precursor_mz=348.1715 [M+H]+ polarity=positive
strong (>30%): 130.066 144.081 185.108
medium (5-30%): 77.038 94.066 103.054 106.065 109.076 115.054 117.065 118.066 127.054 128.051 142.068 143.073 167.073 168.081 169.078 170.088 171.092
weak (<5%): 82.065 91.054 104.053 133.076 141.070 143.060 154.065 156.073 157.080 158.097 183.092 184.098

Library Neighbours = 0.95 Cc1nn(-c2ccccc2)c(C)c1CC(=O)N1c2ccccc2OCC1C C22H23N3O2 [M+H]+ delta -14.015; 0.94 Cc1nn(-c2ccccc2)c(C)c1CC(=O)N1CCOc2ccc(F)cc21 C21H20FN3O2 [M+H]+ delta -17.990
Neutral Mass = 347.1634
Candidate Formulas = C10H26FN5O5S (+1.0 ppm), C21H21N3O2 (+2.4 ppm), C11H19F2N9O2 (+3.6 ppm), C13H25N5O4S (+4.3 ppm), C16H22ClN7 (+4.9 ppm); 52 CHNOPSFCl formulas within 10 ppm
Formula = C21H21N3O2
Fragments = 185.108 C12H13N2+; 168.081 C12H10N+; 144.081 C10H10N+; 143.073 C10H9N+; 130.066 C9H8N+; 128.051 C9H6N+; 118.066 C8H8N+; 77.038 C6H5+
Rdbe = 13
Smiles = c1ccc2c(c1)OCCN2C(=O)Cc1c(C)nn(-c2ccccc2)c1C
Instrument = Bruker timsTOF Pro 2
Collision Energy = 60 eV
Ccs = 186.5
